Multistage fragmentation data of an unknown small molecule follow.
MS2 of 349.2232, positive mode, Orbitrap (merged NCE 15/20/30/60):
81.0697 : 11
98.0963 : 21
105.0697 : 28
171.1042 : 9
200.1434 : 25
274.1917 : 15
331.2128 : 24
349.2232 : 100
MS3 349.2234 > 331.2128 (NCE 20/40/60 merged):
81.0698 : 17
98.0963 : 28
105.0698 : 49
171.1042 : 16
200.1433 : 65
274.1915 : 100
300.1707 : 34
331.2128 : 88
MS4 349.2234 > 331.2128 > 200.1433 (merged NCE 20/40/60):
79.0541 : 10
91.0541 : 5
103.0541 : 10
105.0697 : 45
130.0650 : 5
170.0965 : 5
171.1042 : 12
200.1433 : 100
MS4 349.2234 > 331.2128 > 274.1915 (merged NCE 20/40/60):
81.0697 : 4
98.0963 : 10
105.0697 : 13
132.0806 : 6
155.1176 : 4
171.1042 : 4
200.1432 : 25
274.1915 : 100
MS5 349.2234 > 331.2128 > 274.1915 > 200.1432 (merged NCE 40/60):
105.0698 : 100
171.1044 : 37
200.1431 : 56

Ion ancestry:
C18H29N4O3+ -(H2O)-> C18H27N4O2+ -(C4H9N3O2)-> C14H18N+
C18H29N4O3+ -(H2O)-> C18H27N4O2+ -(C2H3NO)-> C16H24N3O+ -(C2H6N2O)-> C14H18N+
Adduct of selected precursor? [M+H]+
Formula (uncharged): C18H28N4O3
Compound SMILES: CNC(=O)NCC(=O)NCC1CCN(CC(O)c2ccccc2)CC1
